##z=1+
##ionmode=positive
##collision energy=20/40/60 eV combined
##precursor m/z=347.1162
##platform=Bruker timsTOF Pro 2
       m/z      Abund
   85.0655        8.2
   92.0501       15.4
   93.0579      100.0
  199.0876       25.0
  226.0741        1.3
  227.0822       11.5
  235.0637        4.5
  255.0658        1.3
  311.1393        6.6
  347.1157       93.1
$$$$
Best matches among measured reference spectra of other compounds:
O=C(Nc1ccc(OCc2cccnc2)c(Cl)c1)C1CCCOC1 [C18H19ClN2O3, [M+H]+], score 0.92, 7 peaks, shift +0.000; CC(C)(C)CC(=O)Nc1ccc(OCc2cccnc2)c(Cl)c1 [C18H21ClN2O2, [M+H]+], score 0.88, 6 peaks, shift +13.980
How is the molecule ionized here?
[M+H]+
Theoretical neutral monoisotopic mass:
346.1084
Which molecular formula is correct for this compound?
C18H19ClN2O3
What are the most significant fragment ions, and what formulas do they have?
311.1393 C18H19N2O3+; 235.0637 C12H12ClN2O+; 227.0822 C13H11N2O2+; 93.0579 C6H7N+; 92.0501 C6H6N+; 85.0655 C5H9O+
What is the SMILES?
CC1CCOC1C(=O)Nc1ccc(OCc2cccnc2)c(Cl)c1
